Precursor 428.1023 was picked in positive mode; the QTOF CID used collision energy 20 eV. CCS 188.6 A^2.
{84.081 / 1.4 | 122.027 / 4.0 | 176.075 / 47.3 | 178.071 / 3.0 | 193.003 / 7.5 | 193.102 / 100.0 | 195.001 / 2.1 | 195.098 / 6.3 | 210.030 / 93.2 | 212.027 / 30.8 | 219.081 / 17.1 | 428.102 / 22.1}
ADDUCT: [M+H]+
FORMULA: C16H21ClF3N3O3S
PRECURSOR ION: C16H22ClF3N3O3S+
NAME: 1-{[2-chloro-4-(trifluoromethyl)phenyl]methyl}-3-[1-(ethanesulfonyl)piperidin-4-yl]urea
SMILES: CCS(=O)(=O)N1CCC(NC(=O)NCc2ccc(C(F)(F)F)cc2Cl)CC1
